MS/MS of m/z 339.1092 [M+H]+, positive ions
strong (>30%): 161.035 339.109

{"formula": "C17H14N4O4", "fragments": "161.035 C8H5N2O2+", "smiles": "COc1ccc(-c2noc(-c3cccc4[nH]c(=O)[nH]c34)n2)cc1OC", "name": "4-[3-(3,4-dimethoxyphenyl)-1,2,4-oxadiazol-5-yl]-2,3-dihydro-1H-1,3-benzodiazol-2-one", "instrument": "Bruker timsTOF Pro 2", "collision_energy": "20 eV", "ccs": "179.9"}
